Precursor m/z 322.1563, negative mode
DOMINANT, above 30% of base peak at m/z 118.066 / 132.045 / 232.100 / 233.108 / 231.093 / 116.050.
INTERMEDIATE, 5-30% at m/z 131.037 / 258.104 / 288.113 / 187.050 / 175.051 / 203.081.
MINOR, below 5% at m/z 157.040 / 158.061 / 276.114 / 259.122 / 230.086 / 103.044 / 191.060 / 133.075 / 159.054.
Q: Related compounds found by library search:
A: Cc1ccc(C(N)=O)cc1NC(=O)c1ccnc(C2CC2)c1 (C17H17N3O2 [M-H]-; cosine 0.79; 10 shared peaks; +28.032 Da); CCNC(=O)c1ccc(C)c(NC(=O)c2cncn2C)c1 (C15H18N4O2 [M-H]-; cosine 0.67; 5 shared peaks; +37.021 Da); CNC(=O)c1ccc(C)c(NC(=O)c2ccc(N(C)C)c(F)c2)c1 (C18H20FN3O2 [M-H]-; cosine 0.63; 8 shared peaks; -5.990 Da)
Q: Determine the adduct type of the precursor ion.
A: [M-H]-
Q: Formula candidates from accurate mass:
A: C19H21N3O2 (+0.6 ppm), C9H22FN9OS (-5.0 ppm), C18H26ClNO2 (-5.0 ppm), C11H26ClN7S (-7.2 ppm); 29 CHNOPSFCl formulas within 10 ppm
Q: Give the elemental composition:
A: C19H21N3O2
Q: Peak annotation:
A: 233.108 C16H13N2-; 232.100 C16H12N2-; 231.093 C16H11N2-; 132.045 C8H6NO-; 118.066 C8H8N-
Q: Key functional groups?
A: amide, benzene ring, pyridine
Q: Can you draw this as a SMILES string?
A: CCNC(=O)c1ccc(C)c(NC(=O)c2ccnc(C3CC3)c2)c1
Q: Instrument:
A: Bruker timsTOF Pro 2
Q: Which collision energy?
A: 60 eV
Q: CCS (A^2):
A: 189.4
